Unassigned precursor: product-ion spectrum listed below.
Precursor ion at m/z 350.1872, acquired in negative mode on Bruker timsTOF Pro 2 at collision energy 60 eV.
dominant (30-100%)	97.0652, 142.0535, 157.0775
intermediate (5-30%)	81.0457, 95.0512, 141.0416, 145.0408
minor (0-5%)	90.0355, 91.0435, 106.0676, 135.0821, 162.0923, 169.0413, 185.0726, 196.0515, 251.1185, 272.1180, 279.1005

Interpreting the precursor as [M-H]- gives M = 350.1872 + 1.0073, i.e. 351.1945 Da.
Entry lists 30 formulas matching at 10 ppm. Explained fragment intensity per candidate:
C21H25N3O2 -0.6 ppm, 97%
C12H27FN7O2P -0.9 ppm, 95%
C14H22FN9O +3.8 ppm, 98%
Fragment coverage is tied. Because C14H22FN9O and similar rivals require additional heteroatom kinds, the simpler C21H25N3O2 is chosen (-0.6 ppm; RDBE 11).
Interpreting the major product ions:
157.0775 C10H9N2-, loss of C11H15NO2
142.0535 C9H6N2-, loss of C12H18NO2
97.0652 C6H9O-, loss of C15H15N3O
95.0512 C6H7O-, loss of C15H17N3O
81.0457 C4H5N2-, loss of C17H19NO2
Formula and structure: C21H25N3O2; Cc1ccn(-c2ccc(C(=O)NC3C4CCOC4C34CCCC4)cc2)n1
